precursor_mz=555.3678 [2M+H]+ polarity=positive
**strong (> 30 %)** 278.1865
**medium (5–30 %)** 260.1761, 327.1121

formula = C15H23N3O2
precursor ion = C30H47N6O4+
name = 7,7-dimethyl-9-(1-methyl-1H-pyrazole-4-carbonyl)-6-oxa-9-azaspiro[4.5]decane
smiles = Cn1cc(C(=O)N2CC(C)(C)OC3(CCCC3)C2)cn1
instrument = Bruker timsTOF Pro 2
collision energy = 20 eV
ccs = 233.7
